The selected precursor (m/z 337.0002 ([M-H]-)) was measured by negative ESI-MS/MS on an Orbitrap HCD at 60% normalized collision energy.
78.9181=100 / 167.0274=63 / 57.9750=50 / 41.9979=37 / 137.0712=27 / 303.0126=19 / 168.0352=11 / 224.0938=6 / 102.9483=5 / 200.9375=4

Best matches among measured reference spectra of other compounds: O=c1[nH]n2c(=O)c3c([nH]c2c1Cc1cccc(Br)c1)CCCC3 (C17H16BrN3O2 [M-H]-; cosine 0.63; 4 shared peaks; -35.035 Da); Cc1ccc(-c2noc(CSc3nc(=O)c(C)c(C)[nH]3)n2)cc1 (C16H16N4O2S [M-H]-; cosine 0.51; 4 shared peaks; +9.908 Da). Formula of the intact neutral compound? C14H15BrN2OS. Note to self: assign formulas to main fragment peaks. 168.0352 C7H8N2OS-; 167.0274 C7H7N2OS-; 137.0712 C7H9N2O-; 78.9181 Br-; 41.9979 CNO-. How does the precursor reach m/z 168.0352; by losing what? C7H6Br. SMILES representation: CCc1c(C)[nH]c(SCc2ccc(Br)cc2)nc1=O.
